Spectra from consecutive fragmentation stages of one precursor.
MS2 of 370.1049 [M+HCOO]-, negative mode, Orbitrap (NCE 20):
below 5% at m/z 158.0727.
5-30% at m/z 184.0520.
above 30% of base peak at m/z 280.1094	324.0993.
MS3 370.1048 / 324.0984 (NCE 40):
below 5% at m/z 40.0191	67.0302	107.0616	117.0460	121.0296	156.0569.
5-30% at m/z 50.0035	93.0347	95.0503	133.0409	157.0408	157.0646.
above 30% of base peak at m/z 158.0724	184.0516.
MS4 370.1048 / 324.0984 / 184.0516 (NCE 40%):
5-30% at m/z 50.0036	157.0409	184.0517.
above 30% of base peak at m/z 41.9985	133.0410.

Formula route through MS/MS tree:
C18H16N3O6-, minus CH2O2 gives C17H14N3O4-, minus C7H8O3 gives C10H6N3O-
formula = C17H15N3O4
smiles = Cc1ccc(CC(=O)Nc2cccc(-n3ccc(C(=O)O)n3)c2)o1
